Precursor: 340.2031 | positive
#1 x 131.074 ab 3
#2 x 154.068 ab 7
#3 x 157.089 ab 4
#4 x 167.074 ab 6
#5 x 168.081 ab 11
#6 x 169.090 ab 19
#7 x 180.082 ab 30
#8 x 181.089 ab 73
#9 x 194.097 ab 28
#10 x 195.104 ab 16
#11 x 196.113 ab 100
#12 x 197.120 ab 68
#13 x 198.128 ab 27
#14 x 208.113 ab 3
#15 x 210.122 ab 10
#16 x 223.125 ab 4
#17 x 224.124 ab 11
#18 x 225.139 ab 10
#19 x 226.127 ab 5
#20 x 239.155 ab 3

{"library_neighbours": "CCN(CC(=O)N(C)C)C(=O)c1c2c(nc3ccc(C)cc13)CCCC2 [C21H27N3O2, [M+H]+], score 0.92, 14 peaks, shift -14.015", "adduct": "[M+H]+", "candidate_formulas": "C11H27FN7O2P (+3.1 ppm), C20H25N3O2 (+3.4 ppm), C16H31ClFNO3 (-5.4 ppm); 28 CHNOPSFCl formulas within 10 ppm", "formula": "C20H25N3O2", "smiles": "c1c(C)ccc2nc3c(c(C(=O)N(C)CC(=O)N(C)C)c12)CCCC3", "instrument": "Bruker timsTOF Pro 2", "collision_energy": "60 eV", "ccs": "183.1"}
